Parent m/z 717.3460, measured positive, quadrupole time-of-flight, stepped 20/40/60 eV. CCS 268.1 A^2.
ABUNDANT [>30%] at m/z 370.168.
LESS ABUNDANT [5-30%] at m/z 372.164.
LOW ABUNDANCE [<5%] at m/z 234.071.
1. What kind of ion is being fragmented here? [2M+Na]+
2. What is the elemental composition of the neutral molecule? C17H25N5OS
